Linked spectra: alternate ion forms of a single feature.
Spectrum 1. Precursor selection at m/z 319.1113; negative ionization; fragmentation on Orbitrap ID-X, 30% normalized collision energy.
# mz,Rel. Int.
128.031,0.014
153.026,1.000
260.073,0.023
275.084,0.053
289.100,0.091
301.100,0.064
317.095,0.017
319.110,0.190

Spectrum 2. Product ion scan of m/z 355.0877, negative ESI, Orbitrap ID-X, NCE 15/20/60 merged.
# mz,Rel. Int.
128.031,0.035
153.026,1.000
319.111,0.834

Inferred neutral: 320.1186 from 319.1113 as [M-H]-, 320.1183 from 355.0877 as [M+Cl]-
{"formula": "C14H14F2N6O", "fragments": "from the [M-H]- precursor, 301.100 C14H11F2N6-, 289.100 C13H11F2N6-, 275.084 C12H9F2N6-", "smiles": "Fc1ccc(Nc2nc(NCCO)c3cnn(C)c3n2)cc1F", "name": "2-((6-((3,4-difluorophenyl)amino)-1-methyl-1H-pyrazolo[3,4-d]pyrimidin-4-yl)amino)ethanol"}
